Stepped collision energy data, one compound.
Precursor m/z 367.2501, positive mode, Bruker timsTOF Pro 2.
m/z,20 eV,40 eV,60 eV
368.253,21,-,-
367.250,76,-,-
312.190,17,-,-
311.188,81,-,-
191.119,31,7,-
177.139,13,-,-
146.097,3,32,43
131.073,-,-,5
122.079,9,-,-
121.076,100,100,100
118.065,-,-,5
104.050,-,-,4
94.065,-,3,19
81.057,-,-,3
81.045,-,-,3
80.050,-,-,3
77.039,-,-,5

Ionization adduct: [M+H]+
Product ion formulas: 311.188 C18H23N4O+, 191.119 C11H15N2O+, 177.139 C11H17N2+, 146.097 C10H12N+, 121.076 C7H9N2+, 94.065 C6H8N+
Which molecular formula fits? C22H30N4O
SMILES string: CC(C)(C)n1ncc2c1CCCC2NC(=O)CN1CCCc2ccccc21
